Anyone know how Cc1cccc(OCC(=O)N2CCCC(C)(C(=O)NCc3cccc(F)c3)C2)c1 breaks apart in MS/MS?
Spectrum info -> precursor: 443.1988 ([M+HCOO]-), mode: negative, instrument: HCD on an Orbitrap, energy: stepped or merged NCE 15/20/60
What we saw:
m/z	I(rel)	assignment
44.998	61
107.049	100
180.081	26
249.139	49
397.192	88	C23H26FN2O3-
